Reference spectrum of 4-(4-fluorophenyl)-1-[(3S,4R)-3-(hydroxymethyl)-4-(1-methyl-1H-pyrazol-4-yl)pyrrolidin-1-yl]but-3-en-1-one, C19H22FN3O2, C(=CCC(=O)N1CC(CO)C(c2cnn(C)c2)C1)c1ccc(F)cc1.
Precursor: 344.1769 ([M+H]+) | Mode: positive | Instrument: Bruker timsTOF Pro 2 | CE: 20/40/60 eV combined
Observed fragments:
pk 344.1777 100 C19H23FN3O2+
pk 135.0607 30 C9H8F+
pk 182.1292 20 C9H16N3O+
pk 95.0609 19 C5H7N2+
pk 147.0918 19 C9H11N2+
pk 153.1025 16 C8H13N2O+
pk 115.0545 15 C9H7+
pk 109.0451 14 C7H6F+
pk 135.0920 10 C8H11N2+
pk 121.0765 10 C7H9N2+
pk 180.1135 9 C9H14N3O+
pk 133.0450 8 C9H6F+
pk 192.0823 7 C11H11FNO+
pk 145.0452 6 C10H6F+
pk 164.1185 6 C9H14N3+
pk 163.0556 5 C10H8FO+
pk 83.0608 5 C4H7N2+
pk 94.0655 4 C6H8N+
pk 106.0655 4 C7H8N+
pk 133.0761 4 C8H9N2+
CCS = 192.3
